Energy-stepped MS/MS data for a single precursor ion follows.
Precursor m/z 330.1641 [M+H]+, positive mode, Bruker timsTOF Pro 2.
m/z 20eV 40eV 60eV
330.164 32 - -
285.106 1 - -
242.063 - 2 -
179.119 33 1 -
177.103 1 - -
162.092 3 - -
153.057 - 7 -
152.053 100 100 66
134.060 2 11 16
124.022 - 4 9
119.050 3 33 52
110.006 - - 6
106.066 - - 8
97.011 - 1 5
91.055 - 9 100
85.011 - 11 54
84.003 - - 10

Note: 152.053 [C8H10NS+] is the top peak at low CE, replaced by 91.055 [C7H7+] once the energy is high.
Question: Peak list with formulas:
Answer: 179.119 C10H15N2O+, 152.053 C8H10NS+, 134.060 C8H8NO+, 119.050 C8H7O+, 91.055 C7H7+
Question: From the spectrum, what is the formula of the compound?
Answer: C18H23N3OS
Question: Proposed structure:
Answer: CC(NC(=O)c1cccc(CN(C)C)c1)c1csc(C2CC2)n1
Question: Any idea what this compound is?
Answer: N-[1-(2-cyclopropyl-1,3-thiazol-4-yl)ethyl]-3-[(dimethylamino)methyl]benzamide
